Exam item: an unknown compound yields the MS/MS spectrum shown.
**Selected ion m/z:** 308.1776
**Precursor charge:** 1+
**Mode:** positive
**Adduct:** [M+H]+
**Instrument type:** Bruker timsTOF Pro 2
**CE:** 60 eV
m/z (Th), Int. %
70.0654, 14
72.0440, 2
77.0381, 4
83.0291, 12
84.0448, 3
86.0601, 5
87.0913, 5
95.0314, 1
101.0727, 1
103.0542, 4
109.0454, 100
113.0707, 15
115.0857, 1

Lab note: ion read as [M+H]+, so M = 308.1776 - 1.0073 = 307.1703 Da.
Accurate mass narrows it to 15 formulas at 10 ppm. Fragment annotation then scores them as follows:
C9H22FN9S +0.1 ppm, 97%
C13H23F2N3O3 -1.4 ppm, 95%
C16H22FN3O2 +2.3 ppm, 99%
C9H19F2N9O +7.4 ppm, 98%
C11H20F3N7 -9.5 ppm, 96%
Formula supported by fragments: C16H22FN3O2, +2.3 ppm, RDBE 7.
Peak-by-peak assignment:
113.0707 C5H9N2O+, loss of C11H14FNO
109.0454 C7H6F+, loss of C9H17N3O2; fluorobenzyl
103.0542 C8H7+, loss of C8H16FN3O2
87.0913 C4H11N2+, loss of C12H12FNO2
86.0601 C4H8NO+, loss of C12H15FN2O
77.0381 C6H5+, loss of C10H18FN3O2; phenyl
70.0654 C4H8N+, loss of C12H15FN2O2
Annotation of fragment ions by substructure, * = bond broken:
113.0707 *N1CC(=O)NC(C)C1
77.0381 *c1cccc(*)c1
70.0654 *NCC(*)(C)C
So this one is N-[2-(3-fluorophenyl)-2-methylpropyl]-3-methyl-5-oxopiperazine-1-carboxamide, C16H22FN3O2, with SMILES CC1CN(C(=O)NCC(C)(C)c2cccc(F)c2)CC(=O)N1.
Alternative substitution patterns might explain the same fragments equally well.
